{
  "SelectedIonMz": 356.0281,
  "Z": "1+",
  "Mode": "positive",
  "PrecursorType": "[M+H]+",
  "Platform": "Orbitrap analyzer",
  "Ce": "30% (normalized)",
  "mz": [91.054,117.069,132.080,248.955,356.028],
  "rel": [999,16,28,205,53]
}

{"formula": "C18H14BrNO2", "precursor_ion": "C18H15BrNO2+", "fragments": "248.955 C11H6BrO2+, 91.054 C7H7+", "smiles": "O=C(NCc1ccccc1)C1=Cc2cc(Br)ccc2OC=C1"}
